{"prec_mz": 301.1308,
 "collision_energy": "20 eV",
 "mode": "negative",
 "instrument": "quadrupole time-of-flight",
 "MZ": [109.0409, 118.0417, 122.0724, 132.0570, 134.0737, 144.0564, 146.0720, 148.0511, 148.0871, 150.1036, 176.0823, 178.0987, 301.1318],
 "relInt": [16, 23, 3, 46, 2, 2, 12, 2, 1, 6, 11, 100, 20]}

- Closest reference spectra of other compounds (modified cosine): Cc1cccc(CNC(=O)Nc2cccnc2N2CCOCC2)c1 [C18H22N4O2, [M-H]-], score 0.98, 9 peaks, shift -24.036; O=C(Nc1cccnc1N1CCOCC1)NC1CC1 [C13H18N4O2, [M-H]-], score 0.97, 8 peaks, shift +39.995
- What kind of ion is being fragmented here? [M-H]-
- Formulas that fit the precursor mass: C15H18N4O3 (+0.6 ppm), C10H19ClN8O (+3.4 ppm), C12H25ClF2N2S (-4.7 ppm), C8H23FN6OS2 (+7.3 ppm), C11H14N10O (+9.5 ppm); 34 CHNOPSFCl formulas within 10 ppm
- Neutral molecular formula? C15H18N4O3
- Propose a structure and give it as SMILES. O=C(NCc1ccoc1)Nc1cccnc1N1CCOCC1
